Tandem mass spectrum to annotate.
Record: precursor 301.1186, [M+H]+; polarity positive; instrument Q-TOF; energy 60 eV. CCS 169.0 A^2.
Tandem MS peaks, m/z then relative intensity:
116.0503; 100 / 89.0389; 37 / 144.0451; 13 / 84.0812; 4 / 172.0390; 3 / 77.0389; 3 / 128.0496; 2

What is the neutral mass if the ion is [M+H]+? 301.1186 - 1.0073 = 300.1113 Da.
42 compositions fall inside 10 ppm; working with C16H16N2O4 (+1.1 ppm; RDBE 10).
With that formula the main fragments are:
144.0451 C9H6NO+, loss of C7H11NO3
116.0503 C8H6N+, loss of C8H11NO4
84.0812 C5H10N+, loss of C11H7NO4; tetrahydropyridinium (piperidine type)
Name: 1-(2-phenyl-1,3-oxazole-4-carbonyl)piperidine-2-carboxylic acid; Formula: C16H16N2O4; SMILES: O=C(O)C1CCCCN1C(=O)c1coc(-c2ccccc2)n1
